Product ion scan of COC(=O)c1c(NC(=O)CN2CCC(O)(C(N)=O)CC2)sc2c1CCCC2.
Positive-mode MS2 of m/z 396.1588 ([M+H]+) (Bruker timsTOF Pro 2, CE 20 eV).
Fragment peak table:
strong (>30%): 157.0975 [C7H13N2O2+] 364.1330 [C17H22N3O4S+] 396.1597 [C18H26N3O5S+]
weak (<5%): 319.1124 [C16H19N2O3S+] 351.1365 [C17H23N2O4S+] 366.1310
CCS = 202.5
